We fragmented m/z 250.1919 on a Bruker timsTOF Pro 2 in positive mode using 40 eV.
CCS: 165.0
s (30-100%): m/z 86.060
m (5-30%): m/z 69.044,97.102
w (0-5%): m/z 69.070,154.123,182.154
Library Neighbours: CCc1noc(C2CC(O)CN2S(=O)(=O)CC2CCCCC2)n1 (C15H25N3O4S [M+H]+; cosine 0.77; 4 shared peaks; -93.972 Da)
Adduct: [M+H]+
Formula: C14H23N3O
Smiles: CCC1(CNC(=O)C(C)Cn2ccnc2)CCC1
